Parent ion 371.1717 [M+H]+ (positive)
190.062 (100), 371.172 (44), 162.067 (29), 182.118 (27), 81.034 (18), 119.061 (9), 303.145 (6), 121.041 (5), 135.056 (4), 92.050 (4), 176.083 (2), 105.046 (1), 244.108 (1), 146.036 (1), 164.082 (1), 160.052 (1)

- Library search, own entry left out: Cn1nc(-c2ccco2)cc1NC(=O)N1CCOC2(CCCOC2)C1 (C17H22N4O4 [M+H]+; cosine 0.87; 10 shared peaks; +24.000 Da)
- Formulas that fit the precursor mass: C19H22N4O4 (+0.9 ppm), C11H26N6O6S (+2.6 ppm), C18H26O8 (+4.5 ppm); 77 CHNOPSFCl formulas within 10 ppm
- Determine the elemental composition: C19H22N4O4
- Fragment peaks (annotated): 303.145 C15H19N4O3+; 190.062 C9H8N3O2+; 182.118 C10H16NO2+; 162.067 C8H8N3O+; 135.056 C7H7N2O+; 121.041 C6H5N2O+; 119.061 C7H7N2+; 81.034 C5H5O+
- Propose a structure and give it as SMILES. o1cccc1CN(CC1CCCO1)C(=O)Nc1cc(-c2ccco2)nn1C
- Instrument: Bruker timsTOF Pro 2
- Energy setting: stepped 20/40/60 eV
- CCS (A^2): 190.0
